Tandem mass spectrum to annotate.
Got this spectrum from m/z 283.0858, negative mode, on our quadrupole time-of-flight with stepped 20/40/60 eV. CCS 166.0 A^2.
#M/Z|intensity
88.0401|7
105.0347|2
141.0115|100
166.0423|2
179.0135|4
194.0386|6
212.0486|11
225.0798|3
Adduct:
[M-H]-
Deduce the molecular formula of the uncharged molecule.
C13H17ClN2O3
Structure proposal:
CNC(=O)C(C)NC(=O)COc1ccc(Cl)cc1C
